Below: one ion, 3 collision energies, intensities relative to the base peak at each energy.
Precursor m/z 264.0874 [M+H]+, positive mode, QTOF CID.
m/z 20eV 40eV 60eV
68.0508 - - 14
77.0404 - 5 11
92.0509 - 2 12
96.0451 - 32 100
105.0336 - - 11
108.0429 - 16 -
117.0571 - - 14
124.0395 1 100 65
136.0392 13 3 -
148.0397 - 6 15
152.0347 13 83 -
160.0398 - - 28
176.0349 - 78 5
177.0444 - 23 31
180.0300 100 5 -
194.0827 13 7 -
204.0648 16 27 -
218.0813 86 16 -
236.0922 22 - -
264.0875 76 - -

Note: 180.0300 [C8H6NO4+] is the top peak at low CE, replaced by 96.0451 [C5H6NO+] once the energy is high.
Question: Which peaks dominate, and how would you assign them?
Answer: 236.0922 C12H14NO4+; 218.0813 C12H12NO3+; 204.0648 C11H10NO3+; 194.0827 C10H12NO3+; 180.0300 C8H6NO4+; 177.0444 C9H7NO3+; 176.0349 C9H6NO3+; 160.0398 C9H6NO2+
Question: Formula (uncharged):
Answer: C13H13NO5
Question: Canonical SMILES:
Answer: CC1(C)CC(=O)N(c2ccc(C(=O)O)c(O)c2)C1=O
